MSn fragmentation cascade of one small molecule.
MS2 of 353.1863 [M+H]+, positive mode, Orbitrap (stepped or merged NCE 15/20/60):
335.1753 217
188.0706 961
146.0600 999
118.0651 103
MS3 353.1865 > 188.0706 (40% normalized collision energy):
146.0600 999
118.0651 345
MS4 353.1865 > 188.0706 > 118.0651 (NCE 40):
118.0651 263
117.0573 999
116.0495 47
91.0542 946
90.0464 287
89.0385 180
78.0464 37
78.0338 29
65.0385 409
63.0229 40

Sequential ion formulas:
C21H25N2O3+ -(C10H15NO)-> C11H10NO2+ -(C3H2O2)-> C8H8N+
Q: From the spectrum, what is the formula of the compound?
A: C21H24N2O3
Q: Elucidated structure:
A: CC(=O)N1CCc2cc(C(=O)NCC(O)c3cc(C)cc(C)c3)ccc21
